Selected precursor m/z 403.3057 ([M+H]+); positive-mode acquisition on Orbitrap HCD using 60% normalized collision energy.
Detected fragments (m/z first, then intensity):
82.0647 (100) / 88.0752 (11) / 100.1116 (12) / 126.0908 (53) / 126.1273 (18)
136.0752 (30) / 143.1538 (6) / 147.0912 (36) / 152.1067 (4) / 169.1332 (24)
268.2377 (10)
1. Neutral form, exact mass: 402.2995
2. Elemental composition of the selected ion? C23H39N4O2+
3. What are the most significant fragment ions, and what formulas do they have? 169.1332 C9H17N2O+; 147.0912 C9H11N2+; 136.0752 C8H10NO+; 126.0908 C7H12NO+; 82.0647 C5H8N+
4. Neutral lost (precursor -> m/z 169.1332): C14H22N2O
5. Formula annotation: C23H38N4O2
6. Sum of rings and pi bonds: 7
7. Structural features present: amide; tertiary amine; piperidine
8. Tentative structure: Cc1[nH]c(C(=O)N2CCC(CC(=O)NCCN3CCCCCC3)CC2)c(C)c1C
